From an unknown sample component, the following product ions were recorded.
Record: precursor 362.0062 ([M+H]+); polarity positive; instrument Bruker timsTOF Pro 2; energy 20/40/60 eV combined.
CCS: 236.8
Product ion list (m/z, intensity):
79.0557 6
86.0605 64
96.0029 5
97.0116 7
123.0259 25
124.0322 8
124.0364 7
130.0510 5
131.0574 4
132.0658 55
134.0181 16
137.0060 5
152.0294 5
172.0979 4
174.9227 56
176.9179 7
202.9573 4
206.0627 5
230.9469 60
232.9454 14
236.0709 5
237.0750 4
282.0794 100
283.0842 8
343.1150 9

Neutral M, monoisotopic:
360.9983
Identify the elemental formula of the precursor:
C13H17BrNO4S+
Formula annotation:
C13H16BrNO4S
rdbe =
6
Q: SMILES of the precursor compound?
C1C(C(=O)O)OCCN1C(=O)CCCc1ccc(Br)s1
Library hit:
4-[4-(5-bromothiophen-2-yl)butanoyl]morpholine-2-carboxylic acid
